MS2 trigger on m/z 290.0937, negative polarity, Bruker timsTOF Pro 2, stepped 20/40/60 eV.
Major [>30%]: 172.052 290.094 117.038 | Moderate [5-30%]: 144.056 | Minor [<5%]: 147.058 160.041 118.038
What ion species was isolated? [M-H]-
State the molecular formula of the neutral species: C17H13N3O2
Proposed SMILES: O=C(NCc1nc2ccccc2[nH]1)c1cc2ccccc2o1
